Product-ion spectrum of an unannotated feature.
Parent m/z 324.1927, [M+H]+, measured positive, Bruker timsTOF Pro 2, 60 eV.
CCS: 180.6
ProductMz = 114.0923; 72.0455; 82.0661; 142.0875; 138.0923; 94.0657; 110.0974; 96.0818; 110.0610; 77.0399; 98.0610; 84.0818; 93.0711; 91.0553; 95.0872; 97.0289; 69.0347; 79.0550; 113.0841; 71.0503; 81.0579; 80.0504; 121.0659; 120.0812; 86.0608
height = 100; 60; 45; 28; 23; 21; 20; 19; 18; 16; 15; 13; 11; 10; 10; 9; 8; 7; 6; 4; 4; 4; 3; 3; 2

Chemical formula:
C16H25N3O4
Structure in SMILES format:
O1C(C(=O)NC2CCC(=O)NC23CCC3)CCC1C(=O)N(C)C
